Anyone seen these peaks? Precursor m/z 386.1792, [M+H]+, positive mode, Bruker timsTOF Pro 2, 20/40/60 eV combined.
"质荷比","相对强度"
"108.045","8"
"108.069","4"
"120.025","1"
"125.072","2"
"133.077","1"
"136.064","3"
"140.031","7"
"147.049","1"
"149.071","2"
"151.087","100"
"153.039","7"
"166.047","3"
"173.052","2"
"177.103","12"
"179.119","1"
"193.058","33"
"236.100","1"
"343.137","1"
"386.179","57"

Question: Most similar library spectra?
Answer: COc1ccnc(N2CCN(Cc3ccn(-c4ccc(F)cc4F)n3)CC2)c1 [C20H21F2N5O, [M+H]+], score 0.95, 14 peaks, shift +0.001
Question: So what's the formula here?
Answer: C20H21F2N5O
Question: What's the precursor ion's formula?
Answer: C20H22F2N5O+
Question: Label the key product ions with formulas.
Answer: 193.058 C10H7F2N2+; 177.103 C10H13N2O+; 151.087 C8H11N2O+; 108.045 C6H6NO+
Question: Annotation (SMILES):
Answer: COc1ccnc(N2CCN(Cc3ccn(-c4c(F)cccc4F)n3)CC2)c1
